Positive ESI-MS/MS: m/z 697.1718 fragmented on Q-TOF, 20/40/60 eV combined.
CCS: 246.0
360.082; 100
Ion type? [2M+Na]+. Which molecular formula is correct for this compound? C15H19N3O2S2.
